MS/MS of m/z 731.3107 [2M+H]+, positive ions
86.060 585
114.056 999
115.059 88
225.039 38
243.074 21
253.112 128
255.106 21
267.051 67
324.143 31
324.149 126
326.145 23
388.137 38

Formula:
C18H24ClN3O3
PRECURSOR_FORMULA:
C36H49Cl2N6O6+
What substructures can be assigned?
amide; benzene ring; aryl chloride
Which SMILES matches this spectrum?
CC(=O)N(C)CC(=O)Nc1ccc(Cl)c(C(=O)NC2CCCCC2)c1
MS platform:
Bruker timsTOF Pro 2
Energy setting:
60 eV
Collision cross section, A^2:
268.3
